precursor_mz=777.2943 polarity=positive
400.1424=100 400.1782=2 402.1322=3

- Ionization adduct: [2M+Na]+
- Which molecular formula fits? C17H23N5O3S
- Report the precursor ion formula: C34H46N10NaO6S2+
- Instrument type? Bruker timsTOF Pro 2
- Which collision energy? 60 eV
- CCS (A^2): 263.1
